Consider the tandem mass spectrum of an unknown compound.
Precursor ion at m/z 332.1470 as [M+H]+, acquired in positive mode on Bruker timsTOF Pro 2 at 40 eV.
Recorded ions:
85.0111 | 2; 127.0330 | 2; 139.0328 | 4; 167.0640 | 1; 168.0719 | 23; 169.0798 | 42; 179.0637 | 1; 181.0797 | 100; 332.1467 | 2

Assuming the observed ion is [M+H]+, M is 332.1470 - 1.0073 = 331.1397 Da.
Of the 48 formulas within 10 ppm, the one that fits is C14H25N3O2S2 (+2.7 ppm, RDBE 4).
Observed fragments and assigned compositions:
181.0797 C9H13N2S+, loss of C5H13NO2S
169.0798 C8H13N2S+, loss of C6H13NO2S
168.0719 C8H12N2S+, loss of C6H14NO2S
139.0328 C6H7N2S+, loss of C8H19NO2S
Matched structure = 2-methyl-N-{2-[2-(pyrrolidin-1-yl)-1,3-thiazol-4-yl]ethyl}butane-1-sulfonamide, C14H25N3O2S2, CCC(C)CS(=O)(=O)NCCc1csc(N2CCCC2)n1
